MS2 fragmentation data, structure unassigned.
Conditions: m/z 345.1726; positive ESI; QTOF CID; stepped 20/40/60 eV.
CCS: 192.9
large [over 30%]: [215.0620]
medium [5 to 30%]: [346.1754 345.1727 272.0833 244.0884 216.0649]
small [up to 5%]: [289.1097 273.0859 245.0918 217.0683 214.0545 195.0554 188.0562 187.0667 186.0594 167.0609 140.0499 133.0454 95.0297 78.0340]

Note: [M+H]+ assumed; M = 345.1726 - 1.0073 = 344.1653 Da.
Only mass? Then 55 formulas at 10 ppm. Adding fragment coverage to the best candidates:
C19H25N2O2P -0.1 ppm, 82%
C9H23F2N8O2P +1.0 ppm, 79%
C18H21FN4O2 +1.4 ppm, 92%
C13H22ClFN8 +3.8 ppm, 84%
The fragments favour C18H21FN4O2 (+1.4 ppm; RDBE 10).
Fragments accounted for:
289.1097 C14H14FN4O2+, loss of butene (C4H8)
272.0833 C14H11FN3O2+, loss of C4H11N
244.0884 C13H11FN3O+, loss of C5H11NO
215.0620 C12H8FN2O+, loss of C6H14N2O
187.0667 C11H8FN2+, loss of C7H14N2O2
186.0594 C11H7FN2+, loss of C7H15N2O2
167.0609 C11H7N2+, loss of C7H15FN2O2
95.0297 C6H4F+, loss of C12H18N4O2
The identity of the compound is O=C(CNC(=O)c1cccnc1Nc1cccc(F)c1)NC(C)(C)C, formula C18H21FN4O2.
Positional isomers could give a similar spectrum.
